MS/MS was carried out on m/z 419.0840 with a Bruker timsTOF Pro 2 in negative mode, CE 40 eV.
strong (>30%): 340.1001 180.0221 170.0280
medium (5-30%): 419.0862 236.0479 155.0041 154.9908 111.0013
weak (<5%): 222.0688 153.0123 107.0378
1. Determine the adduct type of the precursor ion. [M-H]-
2. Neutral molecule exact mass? 420.0911
3. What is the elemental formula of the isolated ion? C20H20ClN2O4S-
4. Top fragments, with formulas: 180.0221 C9H7ClNO-, 170.0280 C7H8NO2S-, 111.0013 C6H4Cl-
5. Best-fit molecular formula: C20H21ClN2O4S
6. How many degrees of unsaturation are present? 11
7. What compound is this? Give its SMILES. CS(=O)(=O)c1ccc(NC(=O)C2CCCN(C(=O)c3ccc(Cl)cc3)C2)cc1
